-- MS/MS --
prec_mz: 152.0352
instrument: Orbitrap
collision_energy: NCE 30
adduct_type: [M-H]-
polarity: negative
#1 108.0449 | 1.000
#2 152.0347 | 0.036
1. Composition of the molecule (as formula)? C7H7NO3
2. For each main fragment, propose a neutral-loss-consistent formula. 108.0449 C6H6NO-
3. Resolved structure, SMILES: Cc1cc[nH]c(=O)c1C(=O)O
